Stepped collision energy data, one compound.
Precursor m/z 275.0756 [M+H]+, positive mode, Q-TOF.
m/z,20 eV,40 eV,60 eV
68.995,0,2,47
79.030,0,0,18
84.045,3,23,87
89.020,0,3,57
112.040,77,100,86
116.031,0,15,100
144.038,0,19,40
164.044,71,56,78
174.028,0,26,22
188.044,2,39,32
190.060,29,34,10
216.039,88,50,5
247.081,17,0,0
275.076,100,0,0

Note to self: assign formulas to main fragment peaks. 247.081 C9H10F3N4O+, 216.039 C8H5F3N3O+, 190.060 C7H7F3N3+, 188.044 C7H5F3N3+, 174.028 C6H3F3N3+, 164.044 C5H5F3N3+, 112.040 C5H6NO2+, 84.045 C4H6NO+
Composition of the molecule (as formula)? C10H9F3N4O2
Structure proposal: n1nc(C(F)(F)F)ccc1NC1CC(=O)N(C)C1=O
